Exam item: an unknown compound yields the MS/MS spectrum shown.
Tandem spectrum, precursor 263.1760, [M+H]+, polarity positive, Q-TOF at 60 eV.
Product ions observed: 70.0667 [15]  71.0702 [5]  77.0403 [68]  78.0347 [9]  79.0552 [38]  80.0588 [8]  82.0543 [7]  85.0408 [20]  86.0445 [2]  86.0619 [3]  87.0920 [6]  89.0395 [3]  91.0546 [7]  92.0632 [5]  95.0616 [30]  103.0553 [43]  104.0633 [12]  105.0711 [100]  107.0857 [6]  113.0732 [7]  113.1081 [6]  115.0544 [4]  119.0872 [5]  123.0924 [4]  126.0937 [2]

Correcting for [M+H]+, the parent compound comes out at 263.1760 - 1.0073 = 262.1687 Da.
7 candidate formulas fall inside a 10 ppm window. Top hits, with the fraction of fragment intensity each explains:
C8H22N8S -0.3 ppm, 28%
C12H23FN2O3 -2.1 ppm, 32%
C15H22N2O2 +2.3 ppm, 96%
C8H19FN8O +8.2 ppm, 57%
The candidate C15H22N2O2 wins on explained fragment intensity; error +2.3 ppm, RDBE 6.
Taking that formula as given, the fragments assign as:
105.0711 C8H9+, loss of C7H14N2O2
104.0633 C8H8+, loss of C7H15N2O2
103.0553 C8H7+, loss of C7H16N2O2
95.0616 C5H7N2+, loss of C10H16O2
85.0408 C3H5N2O+, loss of C12H18O
79.0552 C6H7+, loss of C9H16N2O2
78.0347 C5H4N+, loss of C10H19NO2
77.0403 C6H5+, loss of C9H18N2O2; phenyl
70.0667 C4H8N+, loss of C11H15NO2; pyrrolinium (proline/pyrrolidine immonium)
Formula C15H22N2O2 - structure Cc1cccc(OCCC(=O)N2CCC(N)C2)c1C.
